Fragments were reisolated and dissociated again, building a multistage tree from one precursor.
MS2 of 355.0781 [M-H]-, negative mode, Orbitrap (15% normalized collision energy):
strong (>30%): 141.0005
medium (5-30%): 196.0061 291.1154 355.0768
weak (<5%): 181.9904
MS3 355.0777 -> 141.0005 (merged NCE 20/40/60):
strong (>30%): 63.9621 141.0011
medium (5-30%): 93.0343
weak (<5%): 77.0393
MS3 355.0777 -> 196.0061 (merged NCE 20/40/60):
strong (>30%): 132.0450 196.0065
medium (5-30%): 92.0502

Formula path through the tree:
C15H19N2O4S2- -(C9H14N2O2S)-> C6H5O2S-
C15H19N2O4S2- -(C7H13NOS)-> C8H6NO3S-
1. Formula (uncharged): C15H20N2O4S2
2. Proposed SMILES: CC(C)(C)SCCNC(=O)CN1C(=O)c2ccccc2S1(=O)=O
